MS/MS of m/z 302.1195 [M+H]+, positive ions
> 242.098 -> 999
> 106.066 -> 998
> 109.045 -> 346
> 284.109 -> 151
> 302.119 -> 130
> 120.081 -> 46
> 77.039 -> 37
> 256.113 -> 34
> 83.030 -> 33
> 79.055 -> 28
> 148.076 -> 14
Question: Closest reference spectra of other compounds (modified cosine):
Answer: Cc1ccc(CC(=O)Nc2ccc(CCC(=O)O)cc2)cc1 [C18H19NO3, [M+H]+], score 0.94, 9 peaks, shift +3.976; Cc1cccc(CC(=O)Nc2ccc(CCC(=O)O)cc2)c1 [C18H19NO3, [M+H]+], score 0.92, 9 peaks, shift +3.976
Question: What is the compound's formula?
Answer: C17H16FNO3
Question: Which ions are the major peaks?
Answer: 284.109 C17H15FNO2+, 242.098 C15H13FNO+, 109.045 C7H6F+
Question: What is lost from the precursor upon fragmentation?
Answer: H2O (water) to 284.109; C2H4O2 (acetic acid) to 242.098
Question: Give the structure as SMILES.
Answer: O=C(O)CCc1ccc(NC(=O)Cc2ccc(F)cc2)cc1
Question: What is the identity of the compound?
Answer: 3-{4-[2-(4-fluorophenyl)acetamido]phenyl}propanoic acid
Question: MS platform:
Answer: Bruker timsTOF Pro 2
Question: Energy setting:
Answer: stepped 20/40/60 eV
Question: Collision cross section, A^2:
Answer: 174.0
